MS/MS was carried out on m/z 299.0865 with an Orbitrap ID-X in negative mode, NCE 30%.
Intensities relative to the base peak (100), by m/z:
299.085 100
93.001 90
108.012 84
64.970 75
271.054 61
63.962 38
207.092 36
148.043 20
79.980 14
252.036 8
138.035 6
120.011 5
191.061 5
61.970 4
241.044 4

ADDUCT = [M-H]-
NEUTRAL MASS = 300.0944
PRECURSOR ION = C13H16FN2O3S-
NEUTRAL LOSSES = C2H4 (ethylene) to 271.054
FORMULA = C13H17FN2O3S
GROUPS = amide, sulfonamide, benzene ring, pyrrolidine, aryl fluoride
SMILES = CCS(=O)(=O)NC1CCN(C(=O)c2ccc(F)cc2)C1
NAME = N-[1-(4-FLUOROBENZOYL)PYRROLIDIN-3-YL]ETHANE-1-SULFONAMIDE
